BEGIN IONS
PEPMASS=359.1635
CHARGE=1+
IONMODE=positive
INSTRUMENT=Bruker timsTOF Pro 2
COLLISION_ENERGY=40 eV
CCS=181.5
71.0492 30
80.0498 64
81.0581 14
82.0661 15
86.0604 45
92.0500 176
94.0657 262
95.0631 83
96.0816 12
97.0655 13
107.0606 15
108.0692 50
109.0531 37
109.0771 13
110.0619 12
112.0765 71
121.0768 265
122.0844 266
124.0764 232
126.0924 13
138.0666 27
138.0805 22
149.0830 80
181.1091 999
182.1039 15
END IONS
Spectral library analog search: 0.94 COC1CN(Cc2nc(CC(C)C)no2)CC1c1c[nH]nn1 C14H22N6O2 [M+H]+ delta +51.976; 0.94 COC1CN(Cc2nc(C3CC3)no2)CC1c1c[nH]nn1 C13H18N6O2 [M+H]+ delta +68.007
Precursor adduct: [M+H]+
Which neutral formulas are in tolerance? C17H19FN6O2 (+2.4 ppm), C18H27ClO5 (+4.2 ppm), C17H27O6P (+4.7 ppm), C18H24F2O5 (-8.3 ppm); 74 CHNOPSFCl formulas within 10 ppm
Which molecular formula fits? C17H19FN6O2
Structural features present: methoxy, tertiary amine, benzene ring, pyrrolidine, aryl fluoride
Q: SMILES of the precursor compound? COC1CN(Cc2nc(Cc3cccc(F)c3)no2)CC1c1c[nH]nn1
